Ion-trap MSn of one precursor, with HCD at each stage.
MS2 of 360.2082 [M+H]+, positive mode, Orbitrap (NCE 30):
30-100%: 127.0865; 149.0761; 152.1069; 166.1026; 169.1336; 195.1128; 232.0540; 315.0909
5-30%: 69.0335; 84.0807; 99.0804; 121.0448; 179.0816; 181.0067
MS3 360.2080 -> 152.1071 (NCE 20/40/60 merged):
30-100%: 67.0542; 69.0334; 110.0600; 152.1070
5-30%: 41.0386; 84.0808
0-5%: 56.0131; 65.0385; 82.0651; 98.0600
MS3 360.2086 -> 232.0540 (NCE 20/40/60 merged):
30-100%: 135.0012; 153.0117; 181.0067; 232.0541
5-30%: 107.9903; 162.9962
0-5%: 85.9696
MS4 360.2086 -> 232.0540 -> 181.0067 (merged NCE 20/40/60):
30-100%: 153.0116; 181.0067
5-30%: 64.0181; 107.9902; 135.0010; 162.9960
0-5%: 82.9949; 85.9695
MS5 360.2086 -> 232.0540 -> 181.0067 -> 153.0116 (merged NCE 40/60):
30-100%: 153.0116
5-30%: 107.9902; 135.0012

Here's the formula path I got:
C20H27FN3O2+ -(C11H13FN2O)-> C9H14NO+
Q: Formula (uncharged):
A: C20H26FN3O2
Q: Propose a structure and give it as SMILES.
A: O=C(NCC1(c2ccc(F)cc2)CC1)NC1CCN(C(=O)C2CC2)CC1
